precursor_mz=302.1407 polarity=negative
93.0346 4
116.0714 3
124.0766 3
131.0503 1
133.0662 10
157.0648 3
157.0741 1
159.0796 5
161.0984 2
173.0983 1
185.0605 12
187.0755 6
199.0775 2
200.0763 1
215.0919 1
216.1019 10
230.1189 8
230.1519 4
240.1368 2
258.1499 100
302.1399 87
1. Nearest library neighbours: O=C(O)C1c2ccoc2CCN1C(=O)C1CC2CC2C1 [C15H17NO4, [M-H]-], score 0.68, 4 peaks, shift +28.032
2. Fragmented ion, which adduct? [M-H]-
3. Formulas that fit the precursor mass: C8H23FN5O4P (+2.7 ppm), C17H21NO4 (+3.0 ppm), C15H26FNS2 (-3.6 ppm), C8H20F3N7S (+8.8 ppm); 23 CHNOPSFCl formulas within 10 ppm
4. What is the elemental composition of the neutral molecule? C17H21NO4
5. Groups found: carboxylic acid, amide, benzene ring
6. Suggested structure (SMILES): C(=O)(C1CC12CCOc1ccccc12)N(CC(=O)O)C(C)C
7. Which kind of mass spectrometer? Bruker timsTOF Pro 2
8. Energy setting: 20 eV
9. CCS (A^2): 174.2
